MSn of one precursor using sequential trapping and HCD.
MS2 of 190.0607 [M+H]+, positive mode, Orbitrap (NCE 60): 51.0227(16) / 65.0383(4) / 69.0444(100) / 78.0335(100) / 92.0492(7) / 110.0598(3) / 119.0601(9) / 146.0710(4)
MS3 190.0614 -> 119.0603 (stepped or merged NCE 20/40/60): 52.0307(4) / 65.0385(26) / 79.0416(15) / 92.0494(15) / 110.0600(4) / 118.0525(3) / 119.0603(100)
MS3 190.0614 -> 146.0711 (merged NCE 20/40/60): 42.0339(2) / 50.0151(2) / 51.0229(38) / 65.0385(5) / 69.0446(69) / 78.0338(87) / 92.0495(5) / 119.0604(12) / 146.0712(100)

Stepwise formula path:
C9H8N3O2+ -(CO2)-> C8H8N3+
FORMULA: C9H7N3O2
SMILES: O=C(O)c1cc(-n2ccnc2)ccn1
